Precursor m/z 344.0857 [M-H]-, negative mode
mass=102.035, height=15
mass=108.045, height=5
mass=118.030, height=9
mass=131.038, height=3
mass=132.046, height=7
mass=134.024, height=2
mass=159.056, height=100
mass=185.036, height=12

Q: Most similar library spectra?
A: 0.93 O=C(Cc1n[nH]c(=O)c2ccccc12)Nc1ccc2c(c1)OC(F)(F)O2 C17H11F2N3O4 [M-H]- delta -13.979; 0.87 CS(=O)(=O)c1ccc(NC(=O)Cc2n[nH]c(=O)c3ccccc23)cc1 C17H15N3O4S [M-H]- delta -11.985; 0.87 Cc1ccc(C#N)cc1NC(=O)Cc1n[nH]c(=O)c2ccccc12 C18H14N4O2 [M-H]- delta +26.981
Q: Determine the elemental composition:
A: C17H13F2N3O3
Q: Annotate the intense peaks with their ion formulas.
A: 185.036 C10H5N2O2-; 159.056 C9H7N2O-; 102.035 C7H4N-
Q: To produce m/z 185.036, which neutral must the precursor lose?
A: C7H7F2NO
Q: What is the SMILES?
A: O=C(Cc1n[nH]c(=O)c2ccccc12)Nc1ccccc1OC(F)F
Q: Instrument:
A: Bruker timsTOF Pro 2
Q: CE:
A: 40 eV
Q: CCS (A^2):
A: 173.7
